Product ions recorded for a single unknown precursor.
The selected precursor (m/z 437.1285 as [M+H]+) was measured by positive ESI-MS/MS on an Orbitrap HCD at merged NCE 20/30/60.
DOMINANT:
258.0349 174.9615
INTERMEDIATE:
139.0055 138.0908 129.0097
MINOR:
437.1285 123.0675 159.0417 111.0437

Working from [M+H]+: M = 437.1285 - 1.0073 = 436.1212 Da.
Of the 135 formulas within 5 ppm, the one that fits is C21H25ClN2O4S (-2.6 ppm, RDBE 10).
My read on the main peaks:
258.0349 C11H13ClNO2S+, loss of C10H13NO2
174.9615 C6H4ClO2S+, loss of C15H22N2O2
138.0908 C8H12NO+, loss of C13H14ClNO3S
Suggested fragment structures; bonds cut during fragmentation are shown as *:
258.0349 *C1CCCCN1S(=O)(=O)c1ccc(Cl)cc1
174.9615 *S(=O)(=O)c1ccc(Cl)cc1
138.0908 *Nc1cc(C)ccc1OC
These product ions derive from COc1ccc(C)cc1NC(=O)CC1CCCCN1S(=O)(=O)c1ccc(Cl)cc1, molecular formula C21H25ClN2O4S.
